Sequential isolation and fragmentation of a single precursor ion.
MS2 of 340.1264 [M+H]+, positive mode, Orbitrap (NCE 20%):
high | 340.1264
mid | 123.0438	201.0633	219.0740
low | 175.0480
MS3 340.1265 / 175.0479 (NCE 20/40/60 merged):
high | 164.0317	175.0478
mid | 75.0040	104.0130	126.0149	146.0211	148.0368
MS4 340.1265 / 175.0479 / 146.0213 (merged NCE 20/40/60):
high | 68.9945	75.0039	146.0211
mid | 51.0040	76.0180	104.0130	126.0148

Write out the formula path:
C16H17F3N3O2+, minus C9H11NO2 gives C7H6F3N2+, minus CH3N gives C6H3F3N+
1. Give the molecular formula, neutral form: C16H16F3N3O2
2. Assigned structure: Cc1cc(C(=O)NC2CN(c3cc(C(F)(F)F)ccn3)C2)c(C)o1
